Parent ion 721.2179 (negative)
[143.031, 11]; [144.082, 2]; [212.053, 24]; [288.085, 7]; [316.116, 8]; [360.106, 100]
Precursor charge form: [2M-H]-. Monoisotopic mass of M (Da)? 361.1126. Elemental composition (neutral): C19H17F2NO4. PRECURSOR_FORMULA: C38H33F4N2O8-. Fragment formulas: 212.053 C10H8F2NO2-; 143.031 C7H5F2O-. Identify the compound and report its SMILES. O=C(O)C1CCC(c2ccccc2)N1C(=O)c1ccc(OC(F)F)cc1. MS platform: Bruker timsTOF Pro 2. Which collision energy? stepped 20/40/60 eV. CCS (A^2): 256.3.
